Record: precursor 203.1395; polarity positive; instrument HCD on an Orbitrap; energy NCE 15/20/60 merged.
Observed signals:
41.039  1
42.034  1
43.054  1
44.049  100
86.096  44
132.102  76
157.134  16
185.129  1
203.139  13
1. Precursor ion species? [M+H]+
2. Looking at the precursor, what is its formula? C9H19N2O3+
3. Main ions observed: 132.102 C6H14NO2+, 86.096 C5H12N+, 44.049 C2H6N+
4. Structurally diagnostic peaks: 86.096 = leucine/isoleucine immonium
5. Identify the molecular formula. C9H18N2O3
6. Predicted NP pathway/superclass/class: Amino acids and Peptides; Small peptides
7. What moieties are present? carboxylic acid, amide, primary amine
8. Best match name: l-alanyl-l-leucine
9. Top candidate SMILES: CC(C)CC(NC(=O)C(C)N)C(=O)O
10. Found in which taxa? Streptomyces chrestomyceticus, Panax ginseng
